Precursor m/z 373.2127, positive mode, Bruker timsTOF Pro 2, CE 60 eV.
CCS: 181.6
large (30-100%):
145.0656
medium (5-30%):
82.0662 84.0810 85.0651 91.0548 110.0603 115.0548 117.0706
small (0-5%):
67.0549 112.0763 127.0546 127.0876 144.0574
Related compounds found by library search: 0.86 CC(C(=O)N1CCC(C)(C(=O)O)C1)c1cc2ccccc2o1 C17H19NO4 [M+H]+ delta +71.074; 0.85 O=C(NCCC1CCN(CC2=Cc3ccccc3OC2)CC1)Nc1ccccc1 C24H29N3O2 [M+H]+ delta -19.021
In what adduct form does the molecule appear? [M+H]+
Proposed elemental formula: C21H28N2O4
Precursor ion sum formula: C21H29N2O4+
Can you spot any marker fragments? 84.0810 = tetrahydropyridinium (piperidine type)
Output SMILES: c1ccc2oc(C)c(CNC(=O)N3CCC(OCC4CCCO4)CC3)c2c1
Name: N-[(2-methyl-1-benzofuran-3-yl)methyl]-4-[(oxolan-2-yl)methoxy]piperidine-1-carboxamide
